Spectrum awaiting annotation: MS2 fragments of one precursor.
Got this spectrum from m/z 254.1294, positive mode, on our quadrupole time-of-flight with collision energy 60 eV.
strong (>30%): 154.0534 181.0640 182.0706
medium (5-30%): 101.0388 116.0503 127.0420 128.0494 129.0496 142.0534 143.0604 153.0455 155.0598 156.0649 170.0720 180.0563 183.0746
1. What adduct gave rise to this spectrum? [M+H]+
2. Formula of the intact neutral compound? C15H15N3O
3. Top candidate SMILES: c12ccccc1ncc(C#N)c2N1CCC(O)CC1
4. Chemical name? 4-(4-hydroxypiperidin-1-yl)quinoline-3-carbonitrile
